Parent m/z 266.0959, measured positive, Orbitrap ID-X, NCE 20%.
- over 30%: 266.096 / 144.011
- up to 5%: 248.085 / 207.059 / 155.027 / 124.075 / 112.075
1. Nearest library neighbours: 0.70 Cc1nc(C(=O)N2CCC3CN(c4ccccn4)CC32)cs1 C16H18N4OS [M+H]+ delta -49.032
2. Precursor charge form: [M+H]+
3. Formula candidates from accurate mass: C12H15N3O2S (+0.5 ppm), C12H12F5N (-1.4 ppm), C10H17FNO4P (+2.6 ppm), C9H16FN3O3S (-3.8 ppm), C7H10F3N7O (-4.8 ppm); 11 CHNOPSFCl formulas within 5 ppm
4. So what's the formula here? C12H15N3O2S
5. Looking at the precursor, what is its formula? C12H16N3O2S+
6. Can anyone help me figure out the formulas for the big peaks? 248.085 C12H14N3OS+, 124.075 C7H10NO+
7. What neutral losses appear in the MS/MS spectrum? H2O (water) to 248.085
8. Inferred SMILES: Cc1cc(C(=O)N2CCC3(CNC(=O)C3)C2)ns1
